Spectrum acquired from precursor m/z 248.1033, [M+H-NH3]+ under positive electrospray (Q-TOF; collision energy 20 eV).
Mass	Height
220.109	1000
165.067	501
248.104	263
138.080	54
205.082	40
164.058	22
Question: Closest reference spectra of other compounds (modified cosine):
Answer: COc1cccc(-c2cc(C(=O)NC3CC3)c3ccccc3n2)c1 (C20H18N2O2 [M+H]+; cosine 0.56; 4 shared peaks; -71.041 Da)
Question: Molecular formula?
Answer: C12H16N4O3
Question: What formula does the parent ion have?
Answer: C12H14N3O3+
Question: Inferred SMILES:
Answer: COc1ncc(C)cc1NC(=O)NC1(C(N)=O)CC1
